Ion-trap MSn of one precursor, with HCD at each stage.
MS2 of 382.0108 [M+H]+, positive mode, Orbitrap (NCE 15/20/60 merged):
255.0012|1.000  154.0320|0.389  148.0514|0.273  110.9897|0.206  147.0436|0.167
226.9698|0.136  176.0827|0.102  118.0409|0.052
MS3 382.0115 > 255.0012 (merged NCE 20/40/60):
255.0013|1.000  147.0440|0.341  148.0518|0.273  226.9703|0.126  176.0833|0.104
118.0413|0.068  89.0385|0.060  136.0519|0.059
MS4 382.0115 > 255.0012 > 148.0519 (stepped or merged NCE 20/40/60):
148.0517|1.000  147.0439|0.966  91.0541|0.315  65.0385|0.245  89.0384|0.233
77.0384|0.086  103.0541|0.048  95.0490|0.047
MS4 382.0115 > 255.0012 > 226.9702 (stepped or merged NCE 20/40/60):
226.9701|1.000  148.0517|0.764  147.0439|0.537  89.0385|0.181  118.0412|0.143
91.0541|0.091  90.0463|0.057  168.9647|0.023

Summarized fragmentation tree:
C16H17BrNO3S+ -(C5H5NOS)-> C11H12BrO2+ -(C2H4Br)-> C9H8O2+
C16H17BrNO3S+ -(C5H5NOS)-> C11H12BrO2+ -(C2H4)-> C9H8BrO2+
Elemental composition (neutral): C16H16BrNO3S
What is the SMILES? CC(NC(=O)c1cccs1)c1cc2c(cc1Br)OCCCO2
